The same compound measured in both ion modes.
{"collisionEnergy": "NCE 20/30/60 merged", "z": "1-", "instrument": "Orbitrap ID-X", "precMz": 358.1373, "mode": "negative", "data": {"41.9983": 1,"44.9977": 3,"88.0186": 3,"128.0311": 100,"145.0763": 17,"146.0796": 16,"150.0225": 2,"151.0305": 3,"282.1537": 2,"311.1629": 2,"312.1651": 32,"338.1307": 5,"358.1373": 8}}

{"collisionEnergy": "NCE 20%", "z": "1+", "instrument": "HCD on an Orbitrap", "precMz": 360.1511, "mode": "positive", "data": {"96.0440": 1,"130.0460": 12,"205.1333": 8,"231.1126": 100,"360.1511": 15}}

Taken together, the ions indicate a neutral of 359.1446 from 358.1373 as [M-H]-; 359.1438 from 360.1511 as [M+H]+.
{"formula": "C19H19F2N3O2", "fragments": "from the [M+H]+ precursor, 231.1126 C13H15N2O2+; 205.1333 C12H17N2O+; 130.0460 C6H6F2N+", "smiles": "Cc1ccc(N2CC(CNC(=O)Nc3c(F)cccc3F)CC2=O)cc1"}
